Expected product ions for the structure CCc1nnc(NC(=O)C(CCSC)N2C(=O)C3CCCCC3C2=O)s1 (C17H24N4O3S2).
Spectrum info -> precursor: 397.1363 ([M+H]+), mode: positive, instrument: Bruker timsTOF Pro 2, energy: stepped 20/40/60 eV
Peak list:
• 82.029=3
• 130.044=10
• 164.108=2
• 192.103=56
• 240.106=100
• 268.101=61
• 349.134=16
• 379.126=3
• 397.137=48
